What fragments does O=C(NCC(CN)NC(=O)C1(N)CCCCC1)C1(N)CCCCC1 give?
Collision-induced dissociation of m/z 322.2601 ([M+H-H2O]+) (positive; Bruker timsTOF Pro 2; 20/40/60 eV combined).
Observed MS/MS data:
84.0449 21 C4H6NO+
98.0972 387 C6H12N+
100.0880 70 C4H10N3+
124.0869 38 C6H10N3+
126.0663 64 C5H8N3O+
128.0819 64 C5H10N3O+
162.1122 22
190.0873 24
208.1446 60 C11H18N3O+
225.1722 222 C11H21N4O+
305.2342 49 C17H29N4O+
322.2601 999 C17H32N5O+
Collision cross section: 184.4
